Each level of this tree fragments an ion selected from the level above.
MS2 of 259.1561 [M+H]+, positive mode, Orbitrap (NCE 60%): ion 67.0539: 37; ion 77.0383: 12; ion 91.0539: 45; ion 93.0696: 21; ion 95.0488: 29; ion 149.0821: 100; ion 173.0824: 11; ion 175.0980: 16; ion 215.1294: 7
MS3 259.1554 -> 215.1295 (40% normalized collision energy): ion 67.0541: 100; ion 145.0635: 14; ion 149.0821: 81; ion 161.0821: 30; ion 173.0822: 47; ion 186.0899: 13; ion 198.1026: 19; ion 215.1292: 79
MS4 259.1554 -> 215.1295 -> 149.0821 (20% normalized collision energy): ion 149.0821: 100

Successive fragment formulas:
C14H19N4O+ -(C2H4O)-> C12H15N4+ -(C5H6)-> C7H9N4+
formula: C14H18N4O
smiles: Cc1nnc(N2C3CCC2CC(O)C3)c(C#N)c1C
